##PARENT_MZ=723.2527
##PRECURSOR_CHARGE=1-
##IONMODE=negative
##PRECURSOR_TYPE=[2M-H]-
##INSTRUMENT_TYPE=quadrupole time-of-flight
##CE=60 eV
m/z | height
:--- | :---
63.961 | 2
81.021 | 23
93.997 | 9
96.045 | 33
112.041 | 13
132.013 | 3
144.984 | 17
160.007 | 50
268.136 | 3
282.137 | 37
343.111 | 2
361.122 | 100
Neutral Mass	362.1300
Formula	C18H22N2O4S
Precursor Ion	C36H43N4O8S2-
Smiles	CNS(=O)(=O)c1ccc(C(=O)NC(C)c2ccc3c(c2)CCCC3)o1
Name	5-(methylsulfamoyl)-N-[1-(5,6,7,8-tetrahydronaphthalen-2-yl)ethyl]furan-2-carboxamide
